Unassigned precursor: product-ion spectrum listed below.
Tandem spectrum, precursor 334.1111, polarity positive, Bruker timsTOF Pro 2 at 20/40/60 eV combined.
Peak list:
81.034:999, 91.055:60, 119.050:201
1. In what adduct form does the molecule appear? [M+H]+
2. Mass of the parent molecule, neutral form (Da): 333.1035
3. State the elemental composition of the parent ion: C17H20NO4S+
4. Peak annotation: 119.050 C8H7O+, 91.055 C7H7+, 81.034 C5H5O+
5. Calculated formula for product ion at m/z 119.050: C8H7O+
6. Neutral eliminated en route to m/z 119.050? C9H13NO3S
7. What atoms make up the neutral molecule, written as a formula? C17H19NO4S
8. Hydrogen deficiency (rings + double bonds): 9
9. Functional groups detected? amide; benzene ring; furan
10. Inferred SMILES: Cc1ccc(C(=O)N(Cc2ccco2)C2CCS(=O)(=O)C2)cc1
